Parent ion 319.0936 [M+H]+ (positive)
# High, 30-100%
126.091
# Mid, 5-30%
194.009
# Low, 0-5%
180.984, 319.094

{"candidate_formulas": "C8H11F5N6O2 (-0.1 ppm), C16H18N2OS2 (+0.8 ppm), C9H16F2N2O8 (-3.6 ppm), C21H15FS (-4.8 ppm), C11H18F4N2S2 (+4.9 ppm); 37 CHNOPSFCl formulas within 5 ppm", "formula": "C16H18N2OS2", "fragments": "194.009 C9H8NS2+; 126.091 C7H12NO+", "smiles": "O=C(CCSc1nc(-c2ccccc2)cs1)N1CCCC1", "instrument": "Orbitrap ID-X", "collision_energy": "20% (normalized)"}
